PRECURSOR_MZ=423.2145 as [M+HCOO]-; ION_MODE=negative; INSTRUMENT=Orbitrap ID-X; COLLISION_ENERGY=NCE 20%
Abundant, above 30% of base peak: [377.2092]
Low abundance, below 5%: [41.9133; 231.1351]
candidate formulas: C13H27F5N6O (-0.9 ppm), C21H26N6O (-1.4 ppm), C19H35ClO5 (-2.7 ppm); 23 CHNOPSFCl formulas within 5 ppm
formula: C21H26N6O
fragments: 377.2092 C21H25N6O-
smiles: Cc1nc(NCCNC(=O)CCCc2ccccc2)cc(-n2ccnc2C)n1
